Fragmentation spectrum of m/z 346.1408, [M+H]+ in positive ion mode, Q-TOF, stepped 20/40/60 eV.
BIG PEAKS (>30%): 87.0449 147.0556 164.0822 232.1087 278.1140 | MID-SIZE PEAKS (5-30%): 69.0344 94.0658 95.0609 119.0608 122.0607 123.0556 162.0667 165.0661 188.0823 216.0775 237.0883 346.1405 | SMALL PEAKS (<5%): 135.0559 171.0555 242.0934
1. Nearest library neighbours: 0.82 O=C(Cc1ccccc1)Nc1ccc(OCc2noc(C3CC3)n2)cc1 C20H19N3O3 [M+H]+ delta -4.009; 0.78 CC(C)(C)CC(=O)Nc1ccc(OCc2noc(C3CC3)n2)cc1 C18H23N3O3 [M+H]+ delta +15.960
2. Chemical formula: C17H19N3O5
3. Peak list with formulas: 278.1140 C13H16N3O4+, 232.1087 C12H14N3O2+, 164.0822 C8H10N3O+, 147.0556 C8H7N2O+, 87.0449 C4H7O2+
4. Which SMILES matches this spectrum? O=C(Nc1ccc(OCc2noc(C3CC3)n2)cc1)C1COCCO1
5. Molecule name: N-{4-[(5-cyclopropyl-1,2,4-oxadiazol-3-yl)methoxy]phenyl}-1,4-dioxane-2-carboxamide
